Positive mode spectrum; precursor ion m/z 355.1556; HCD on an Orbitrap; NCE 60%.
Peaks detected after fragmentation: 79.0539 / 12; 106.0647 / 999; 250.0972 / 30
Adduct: [M+H]+
Candidate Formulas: C22H18N4O (+0.7 ppm), C22H26S2 (+2.1 ppm), C14H28ClN2O4P (+2.3 ppm), C19H19FN4O2 (-2.5 ppm); 35 CHNOPSFCl formulas within 5 ppm
Formula: C22H18N4O
Groups: amide, benzene ring, pyridine
Smiles: C(Cc1ccncc1)NC(=O)c1cc(-c2ccccn2)nc2ccccc12
